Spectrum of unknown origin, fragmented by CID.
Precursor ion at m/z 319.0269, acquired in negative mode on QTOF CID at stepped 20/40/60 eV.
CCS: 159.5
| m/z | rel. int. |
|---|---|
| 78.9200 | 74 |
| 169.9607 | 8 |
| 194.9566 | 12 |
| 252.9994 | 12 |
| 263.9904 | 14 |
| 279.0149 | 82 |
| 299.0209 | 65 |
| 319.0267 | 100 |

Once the [M-H]- adduct is accounted for, M = 319.0269 + 1.0073 = 320.0342 Da.
Allowing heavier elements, C12H15BrF2N2O fits at +1.9 ppm (RDBE 5).
Interpretation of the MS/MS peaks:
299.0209 C12H13BrFN2O-, loss of hydrogen fluoride (FH)
279.0149 C12H12BrN2O-, loss of F2H2
263.9904 C11H9BrN2O-, loss of CH5F2
252.9994 C10H10BrN2O-, loss of C2H4F2
194.9566 C7H4BrN2-, loss of C5H10F2O
169.9607 C6H5BrN-, loss of C6H9F2NO
78.9200 Br-, loss of C12H14F2N2O; bromide
Proposed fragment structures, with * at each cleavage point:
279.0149 *C(*)(C)C(C)(C)NC(=O)c1cncc(Br)c1C
252.9994 *C(C)(C)NC(=O)c1cncc(Br)c1C
169.9607 *c1cncc(Br)c1C
So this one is 5-bromo-N-(3,3-difluoro-2-methylbutan-2-yl)-4-methylpyridine-3-carboxamide, C12H15BrF2N2O, with SMILES Cc1c(Br)cncc1C(=O)NC(C)(C)C(C)(F)F.
